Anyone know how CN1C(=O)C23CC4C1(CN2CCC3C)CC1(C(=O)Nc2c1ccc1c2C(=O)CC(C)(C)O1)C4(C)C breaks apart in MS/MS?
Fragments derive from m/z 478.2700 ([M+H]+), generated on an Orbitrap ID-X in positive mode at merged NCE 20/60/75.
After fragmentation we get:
+++ (over 30%)	478.2703 / 176.1436
++ (5 to 30%)	450.2752 / 419.2343 / 353.1866 / 299.1399 / 244.0970 / 206.0448 / 192.0293 / 188.1434 / 188.0341 / 174.1279 / 166.1102 / 161.1198 / 152.1431 / 148.1120
